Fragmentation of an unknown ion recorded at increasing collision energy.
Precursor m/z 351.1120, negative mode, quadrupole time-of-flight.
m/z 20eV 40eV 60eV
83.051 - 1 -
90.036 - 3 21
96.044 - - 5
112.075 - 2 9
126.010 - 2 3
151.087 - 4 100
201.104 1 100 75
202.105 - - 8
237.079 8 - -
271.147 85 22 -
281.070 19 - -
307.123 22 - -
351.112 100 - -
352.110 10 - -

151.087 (C8H11N2O-) becomes the base peak at high energy, while 351.112 (C17H20ClN2O4-) holds that role at low energy.
1. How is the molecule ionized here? [M-H]-
2. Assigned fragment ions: 307.123 C16H20ClN2O2-; 281.070 C13H14ClN2O3-; 271.147 C16H19N2O2-; 201.104 C12H13N2O-; 151.087 C8H11N2O-; 90.036 C6H4N-
3. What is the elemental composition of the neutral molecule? C17H21ClN2O4
4. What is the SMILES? CCCC(=O)N1CCCC(C(=O)Nc2ccc(Cl)c(C(=O)O)c2)C1
